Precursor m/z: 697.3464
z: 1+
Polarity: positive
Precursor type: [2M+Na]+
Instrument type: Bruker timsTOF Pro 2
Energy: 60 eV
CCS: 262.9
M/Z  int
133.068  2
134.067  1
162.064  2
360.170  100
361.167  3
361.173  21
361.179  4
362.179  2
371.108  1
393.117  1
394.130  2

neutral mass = 337.1790
formula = C20H23N3O2
precursor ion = C40H46N6NaO4+
groups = amide; aniline nitrogen; benzene ring; pyrrolidine
smiles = Cc1ccc(C)c(C(=O)Nc2cc(C(N)=O)ccc2N2CCCC2)c1
